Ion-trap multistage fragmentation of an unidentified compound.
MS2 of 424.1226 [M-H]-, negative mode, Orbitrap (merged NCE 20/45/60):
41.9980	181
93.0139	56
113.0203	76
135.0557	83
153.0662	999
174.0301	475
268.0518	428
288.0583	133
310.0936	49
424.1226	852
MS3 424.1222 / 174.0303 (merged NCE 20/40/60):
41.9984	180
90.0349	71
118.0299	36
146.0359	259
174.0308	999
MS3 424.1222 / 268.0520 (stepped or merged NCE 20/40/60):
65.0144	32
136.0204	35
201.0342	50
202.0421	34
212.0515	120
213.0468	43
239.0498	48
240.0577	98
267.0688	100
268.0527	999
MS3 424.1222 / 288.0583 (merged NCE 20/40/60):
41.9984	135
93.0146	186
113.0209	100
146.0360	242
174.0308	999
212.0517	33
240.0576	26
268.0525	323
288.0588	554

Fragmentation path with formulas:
C21H16F2N5O3-, minus C13H12F2N2O gives C8H4N3O2-
FORMULA	C21H17F2N5O3
SMILES	CC(C)c1cc(=O)nc(-n2nc(-c3ccco3)cc2NC(=O)c2ccc(F)cc2F)[nH]1
